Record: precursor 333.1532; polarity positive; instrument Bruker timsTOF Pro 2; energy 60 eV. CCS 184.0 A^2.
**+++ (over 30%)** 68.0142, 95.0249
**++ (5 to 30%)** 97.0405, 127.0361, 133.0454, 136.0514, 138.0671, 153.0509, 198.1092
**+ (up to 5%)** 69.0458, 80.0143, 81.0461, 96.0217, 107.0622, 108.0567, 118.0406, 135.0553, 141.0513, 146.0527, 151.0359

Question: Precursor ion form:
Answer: [M+H]+
Question: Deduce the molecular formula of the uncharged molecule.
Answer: C17H18F2N4O
Question: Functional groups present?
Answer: amide, aniline nitrogen, benzene ring, piperidine, pyrimidine, aryl fluoride
Question: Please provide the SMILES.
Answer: Cc1ncc(C(=O)N2CCC(c3ccc(F)c(F)c3)CC2)c(N)n1
